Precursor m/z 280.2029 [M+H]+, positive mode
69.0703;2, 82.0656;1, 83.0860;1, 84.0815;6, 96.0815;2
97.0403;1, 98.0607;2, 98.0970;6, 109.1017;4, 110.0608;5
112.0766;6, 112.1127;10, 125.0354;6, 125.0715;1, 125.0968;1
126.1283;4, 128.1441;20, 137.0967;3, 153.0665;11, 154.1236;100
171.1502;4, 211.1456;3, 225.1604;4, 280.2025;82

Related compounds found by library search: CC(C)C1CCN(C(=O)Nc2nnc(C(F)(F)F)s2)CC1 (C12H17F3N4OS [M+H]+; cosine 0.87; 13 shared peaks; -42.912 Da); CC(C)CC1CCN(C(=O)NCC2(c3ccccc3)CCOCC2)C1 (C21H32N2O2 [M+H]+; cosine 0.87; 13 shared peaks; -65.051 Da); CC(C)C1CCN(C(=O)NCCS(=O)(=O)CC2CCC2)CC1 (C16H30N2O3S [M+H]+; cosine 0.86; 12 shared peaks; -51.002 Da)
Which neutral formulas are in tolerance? C12H26FN3O3 (-0.7 ppm), C13H30NO3P (-2.5 ppm), C15H25N3O2 (+3.4 ppm), C8H22FN9O (+8.9 ppm), C10H23F2N7 (-9.6 ppm); 9 CHNOPSFCl formulas within 10 ppm
Anyone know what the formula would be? C15H25N3O2
Determine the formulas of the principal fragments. 154.1236 C9H16NO+, 153.0665 C7H9N2O2+, 128.1441 C8H18N+
Predicted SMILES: CCc1cc(CNC(=O)N2CCCC(C)(C)CC2)on1
What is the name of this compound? N-[(3-ethyl-1,2-oxazol-5-yl)methyl]-4,4-dimethylazepane-1-carboxamide
Which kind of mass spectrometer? Bruker timsTOF Pro 2
Which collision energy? stepped 20/40/60 eV
Collision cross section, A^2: 171.8
